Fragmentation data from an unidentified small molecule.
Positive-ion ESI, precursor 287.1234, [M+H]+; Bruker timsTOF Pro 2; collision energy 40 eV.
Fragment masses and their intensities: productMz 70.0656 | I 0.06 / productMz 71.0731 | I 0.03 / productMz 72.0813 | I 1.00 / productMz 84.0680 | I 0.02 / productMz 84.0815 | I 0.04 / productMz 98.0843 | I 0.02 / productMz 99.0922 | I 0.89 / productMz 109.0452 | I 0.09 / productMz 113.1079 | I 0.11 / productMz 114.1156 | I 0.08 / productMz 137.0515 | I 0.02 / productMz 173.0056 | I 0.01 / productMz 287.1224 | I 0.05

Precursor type [M+H]+; M(neutral) = 287.1234 - 1.0073 = 286.1161 Da.
How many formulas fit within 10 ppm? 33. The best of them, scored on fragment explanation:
C11H13F3N6 +2.6 ppm, 100%
C13H19FN2O2S +3.5 ppm, 99%
C13H22N2OS2 -4.3 ppm, 99%
C8H22N4O3S2 +9.8 ppm, 100%
C13H19FN2O2S or C11H13F3N6? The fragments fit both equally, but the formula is C13H19FN2O2S (+3.5 ppm, RDBE 5).
Here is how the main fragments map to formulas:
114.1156 C6H14N2+, loss of C7H6FO2S
113.1079 C6H13N2+, loss of C7H7FO2S
109.0452 C7H6F+, loss of C6H14N2O2S; fluorobenzyl
99.0922 C5H11N2+, loss of C8H9FO2S
84.0815 C5H10N+, loss of C8H10FNO2S
72.0813 C4H10N+, loss of C9H10FNO2S
71.0731 C4H9N+, loss of C9H11FNO2S
70.0656 C4H8N+, loss of C9H12FNO2S
Verdict: CCN1CCN(S(=O)(=O)c2ccc(F)c(C)c2)CC1 (formula C13H19FN2O2S).
